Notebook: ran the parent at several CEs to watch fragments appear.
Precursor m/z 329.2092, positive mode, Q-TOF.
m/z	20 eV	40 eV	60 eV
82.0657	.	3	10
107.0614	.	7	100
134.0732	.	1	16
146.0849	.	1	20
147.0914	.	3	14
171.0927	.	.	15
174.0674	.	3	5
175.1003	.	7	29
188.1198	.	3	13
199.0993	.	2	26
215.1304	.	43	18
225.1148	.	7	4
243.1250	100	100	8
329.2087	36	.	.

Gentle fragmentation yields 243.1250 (C13H15N4O+) as the main ion, while stronger fragmentation makes 107.0614 (C6H7N2+) the main ion.
{"adduct": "[M+H]+", "fragments": "243.1250 C13H15N4O+, 215.1304 C12H15N4+, 199.0993 C11H11N4+, 188.1198 C11H14N3+, 175.1003 C9H11N4+, 134.0732 C7H8N3+, 107.0614 C6H7N2+, 82.0657 C5H8N+", "formula": "C17H24N6O", "smiles": "Cc1cc(C)nc(-n2cc(C(=O)N3CCNCC3)c(C(C)C)n2)n1", "name": "4,6-dimethyl-2-[4-(piperazine-1-carbonyl)-3-(propan-2-yl)-1H-pyrazol-1-yl]pyrimidine"}
